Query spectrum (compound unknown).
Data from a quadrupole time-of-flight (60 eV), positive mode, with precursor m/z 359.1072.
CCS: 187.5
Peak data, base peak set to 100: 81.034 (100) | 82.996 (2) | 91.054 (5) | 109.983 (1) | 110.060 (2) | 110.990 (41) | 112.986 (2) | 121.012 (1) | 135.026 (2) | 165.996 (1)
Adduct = [M+H]+
Formula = C18H18N2O4S
Groups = amide; furan; thiophene
Smiles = CN(Cc1ccco1)C(=O)c1ccc(C(=O)N(C)Cc2ccco2)s1
